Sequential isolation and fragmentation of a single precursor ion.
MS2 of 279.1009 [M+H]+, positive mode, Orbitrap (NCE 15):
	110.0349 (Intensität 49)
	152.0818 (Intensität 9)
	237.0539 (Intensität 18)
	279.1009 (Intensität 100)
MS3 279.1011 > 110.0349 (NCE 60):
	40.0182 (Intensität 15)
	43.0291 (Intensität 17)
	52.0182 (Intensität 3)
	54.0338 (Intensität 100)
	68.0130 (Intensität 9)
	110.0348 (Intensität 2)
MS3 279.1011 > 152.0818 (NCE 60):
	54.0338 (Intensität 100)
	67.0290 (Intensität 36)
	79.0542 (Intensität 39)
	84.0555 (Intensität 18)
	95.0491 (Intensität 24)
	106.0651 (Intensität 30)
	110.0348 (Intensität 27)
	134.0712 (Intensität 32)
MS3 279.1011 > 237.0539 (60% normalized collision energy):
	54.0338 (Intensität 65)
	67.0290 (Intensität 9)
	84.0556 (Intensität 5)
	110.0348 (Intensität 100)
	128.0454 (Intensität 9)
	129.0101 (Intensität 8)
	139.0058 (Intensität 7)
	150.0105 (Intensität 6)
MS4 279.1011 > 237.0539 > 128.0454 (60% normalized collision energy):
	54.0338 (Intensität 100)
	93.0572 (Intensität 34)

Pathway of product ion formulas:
C13H16ClN4O+ -(C9H12ClN)-> C4H4N3O+
C13H16ClN4O+ -(C6H6ClN)-> C7H10N3O+
C13H16ClN4O+ -(C3H6)-> C10H10ClN4O+
FORMULA	C13H15ClN4O
SMILES	CC(C)n1ncc(C(=O)Nc2ccc(Cl)cc2)c1N
